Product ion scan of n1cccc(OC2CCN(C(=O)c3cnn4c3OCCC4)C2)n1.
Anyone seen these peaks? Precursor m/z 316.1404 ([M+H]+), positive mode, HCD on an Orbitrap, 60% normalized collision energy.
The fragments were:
Abundant, 30-100% | 123.0187 151.0501
Less abundant, 5-30% | 55.0288
Low abundance, 0-5% | 82.0648 96.0441
